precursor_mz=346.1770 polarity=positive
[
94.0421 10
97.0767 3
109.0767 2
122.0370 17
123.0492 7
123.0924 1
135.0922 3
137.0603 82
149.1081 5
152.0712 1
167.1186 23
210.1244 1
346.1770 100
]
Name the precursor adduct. [M+H]+. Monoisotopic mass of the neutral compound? 345.1689. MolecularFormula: C18H23N3O4. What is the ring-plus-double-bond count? 9. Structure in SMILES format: COc1cc(CNC(=O)C2CCOC2c2cnn(C)c2C)ccc1O. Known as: (2S,3S)-2-(1,5-dimethyl-1H-pyrazol-4-yl)-N-[(4-hydroxy-3-methoxyphenyl)methyl]oxolane-3-carboxamide. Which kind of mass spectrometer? Bruker timsTOF Pro 2. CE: stepped 20/40/60 eV. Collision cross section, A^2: 175.2.
